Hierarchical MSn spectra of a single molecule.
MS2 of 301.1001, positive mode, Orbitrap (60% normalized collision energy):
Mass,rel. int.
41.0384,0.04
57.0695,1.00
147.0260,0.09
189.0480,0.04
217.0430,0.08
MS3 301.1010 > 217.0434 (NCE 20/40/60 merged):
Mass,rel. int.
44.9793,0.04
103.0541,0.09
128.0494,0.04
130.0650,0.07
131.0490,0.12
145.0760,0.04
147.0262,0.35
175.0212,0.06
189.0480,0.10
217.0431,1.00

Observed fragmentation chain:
C16H17N2O2S+ -(C5H8O)-> C11H9N2OS+
Question: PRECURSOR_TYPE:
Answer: [M+H]+
Question: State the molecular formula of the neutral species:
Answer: C16H16N2O2S
Question: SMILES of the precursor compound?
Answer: CC(C)(C)C(=O)Nc1nc(-c2cc3ccccc3o2)cs1
